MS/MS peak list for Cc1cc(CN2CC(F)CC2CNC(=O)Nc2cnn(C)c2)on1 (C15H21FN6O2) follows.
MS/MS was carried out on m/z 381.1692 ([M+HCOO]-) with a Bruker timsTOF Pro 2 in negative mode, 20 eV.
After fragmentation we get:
Ion m/z | INTENSITY | label
192.114 | 5 | C10H14N3O-
218.093 | 19 | C11H12N3O2-
238.099 | 34 | C11H13FN3O2-
315.157 | 52 | C15H19N6O2-
335.164 | 100 | C15H20FN6O2-
